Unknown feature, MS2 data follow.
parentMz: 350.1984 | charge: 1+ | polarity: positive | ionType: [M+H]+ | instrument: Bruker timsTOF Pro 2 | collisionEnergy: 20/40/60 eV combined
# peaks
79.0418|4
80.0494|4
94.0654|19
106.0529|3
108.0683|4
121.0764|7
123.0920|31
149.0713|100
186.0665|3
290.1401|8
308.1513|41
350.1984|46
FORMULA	C20H23N5O
GROUPS	amide, aniline nitrogen, benzene ring, pyridine, pyrazole
SMILES	CC(C)n1nc(-c2ccccc2)cc1NC(=O)c1ccc(N(C)C)nc1
NAME	6-(dimethylamino)-N-[3-phenyl-1-(propan-2-yl)-1H-pyrazol-5-yl]pyridine-3-carboxamide
